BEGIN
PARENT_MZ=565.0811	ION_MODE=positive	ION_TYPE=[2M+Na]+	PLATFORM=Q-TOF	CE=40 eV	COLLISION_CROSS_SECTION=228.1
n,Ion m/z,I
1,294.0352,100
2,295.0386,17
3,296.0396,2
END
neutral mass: 271.0456
formula: C12H8F3NO3
rdbe: 8
